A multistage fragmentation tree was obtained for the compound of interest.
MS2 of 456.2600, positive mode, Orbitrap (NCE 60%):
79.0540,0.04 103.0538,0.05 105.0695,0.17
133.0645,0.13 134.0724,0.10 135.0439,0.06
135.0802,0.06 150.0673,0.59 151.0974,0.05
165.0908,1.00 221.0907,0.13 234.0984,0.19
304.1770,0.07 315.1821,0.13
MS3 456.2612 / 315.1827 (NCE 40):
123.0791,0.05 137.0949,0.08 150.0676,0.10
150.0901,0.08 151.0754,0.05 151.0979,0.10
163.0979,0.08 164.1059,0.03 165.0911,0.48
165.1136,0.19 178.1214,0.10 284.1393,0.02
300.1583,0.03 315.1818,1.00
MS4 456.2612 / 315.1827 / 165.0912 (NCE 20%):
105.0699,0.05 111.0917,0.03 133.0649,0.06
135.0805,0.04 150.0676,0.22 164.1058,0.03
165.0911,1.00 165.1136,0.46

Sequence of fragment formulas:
C24H34N5O4+, minus C7H11NO2 gives C17H23N4O2+, minus C7H10N4 gives C10H13O2+
Adduct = [M]+
Formula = C24H34N5O4+
Smiles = C(CC(C)C)N1C(=O)C2C(=NC3=[N+](CCc4ccc(OC)c(OC)c4)CCCN32)N(C)C1=O
